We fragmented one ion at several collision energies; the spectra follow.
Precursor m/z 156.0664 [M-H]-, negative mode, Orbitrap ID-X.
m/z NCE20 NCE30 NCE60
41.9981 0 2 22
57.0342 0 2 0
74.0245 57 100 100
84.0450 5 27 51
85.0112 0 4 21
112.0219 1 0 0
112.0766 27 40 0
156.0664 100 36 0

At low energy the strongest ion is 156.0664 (C7H10NO3-), but at high energy 74.0245 (C2H4NO2-) outgrows it.
1. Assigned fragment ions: 112.0766 C6H10NO-; 84.0450 C4H6NO-; 74.0245 C2H4NO2-; 41.9981 CNO-
2. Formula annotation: C7H11NO3
3. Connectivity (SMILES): O=C(O)CNC(=O)C1CCC1
